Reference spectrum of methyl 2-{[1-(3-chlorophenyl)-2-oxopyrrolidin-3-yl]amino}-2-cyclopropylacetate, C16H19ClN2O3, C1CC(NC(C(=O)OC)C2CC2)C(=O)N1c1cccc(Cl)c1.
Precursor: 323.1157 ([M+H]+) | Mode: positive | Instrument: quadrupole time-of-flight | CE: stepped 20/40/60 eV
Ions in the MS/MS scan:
big peaks [over 30%]: 263.096 [C14H16ClN2O+],140.027 [C7H7ClN+]
mid-size peaks [5 to 30%]: 323.117 [C16H20ClN2O3+],291.091 [C15H16ClN2O2+],211.064 [C10H12ClN2O+],194.038 [C10H9ClNO+],113.060 [C6H9O2+],96.081 [C6H10N+]
